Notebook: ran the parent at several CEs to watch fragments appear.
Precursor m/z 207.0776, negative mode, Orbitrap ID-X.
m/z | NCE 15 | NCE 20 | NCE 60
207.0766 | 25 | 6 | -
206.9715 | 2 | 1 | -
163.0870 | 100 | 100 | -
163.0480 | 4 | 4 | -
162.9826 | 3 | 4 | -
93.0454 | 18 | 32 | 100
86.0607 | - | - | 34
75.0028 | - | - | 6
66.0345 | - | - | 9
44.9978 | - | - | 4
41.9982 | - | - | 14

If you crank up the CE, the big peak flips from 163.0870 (C9H11N2O-) to 93.0454 (C5H5N2-).
Selected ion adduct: [M-H]-
Label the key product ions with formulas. 163.0870 C9H11N2O-, 93.0454 C5H5N2-, 86.0607 C4H8NO-, 41.9982 CNO-
Composition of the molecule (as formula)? C10H12N2O3
Propose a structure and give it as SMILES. CC(C)C(=O)Nc1cc(C(=O)O)ccn1
Compound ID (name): 2-isobutyramidoisonicotinic acid
